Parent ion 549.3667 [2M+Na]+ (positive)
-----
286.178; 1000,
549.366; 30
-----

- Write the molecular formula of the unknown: C16H25NO2
- Peak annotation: 286.178 C16H25NNaO2+
- Which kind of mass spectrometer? Bruker timsTOF Pro 2
- Which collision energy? stepped 20/40/60 eV
- Collision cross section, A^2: 248.2
